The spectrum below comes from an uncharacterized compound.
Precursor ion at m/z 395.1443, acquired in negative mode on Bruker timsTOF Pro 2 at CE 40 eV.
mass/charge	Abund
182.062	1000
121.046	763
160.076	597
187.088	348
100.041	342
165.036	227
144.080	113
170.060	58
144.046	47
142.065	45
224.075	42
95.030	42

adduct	[M-H]-
neutral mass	396.1485
fragments	187.088 C11H11N2O-, 182.062 C9H9FNO2-, 170.060 C11H8NO-, 165.036 C9H6FO2-, 160.076 C10H10NO-, 142.065 C10H8N-, 121.046 C8H6F-, 100.041 C4H6NO2-
formula	C22H21FN2O4
groups	carboxylic acid; amide; benzene ring; aryl fluoride
smiles	CC(=O)N1C=Cc2ccccc2C1CC(=O)NC(CC(=O)O)c1ccc(F)cc1
name	3-[2-(2-acetyl-1,2-dihydroisoquinolin-1-yl)acetamido]-3-(4-fluorophenyl)propanoic acid
